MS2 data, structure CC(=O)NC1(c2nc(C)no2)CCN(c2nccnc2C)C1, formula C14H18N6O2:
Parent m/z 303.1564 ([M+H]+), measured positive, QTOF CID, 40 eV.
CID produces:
83.0247   24 "C3H3N2O+"
93.0457   17 "C5H5N2+"
95.0611   29 "C5H7N2+"
110.0720   12 "C5H8N3+"
120.0568   12 "C6H6N3+"
122.0720   49 "C6H8N3+"
134.0727   17 "C7H8N3+"
136.0879   21 "C7H10N3+"
160.0874   100 "C9H10N3+"
177.1146   89 "C9H13N4+"
188.0828   19 "C10H10N3O+"
CCS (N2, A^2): 172.5
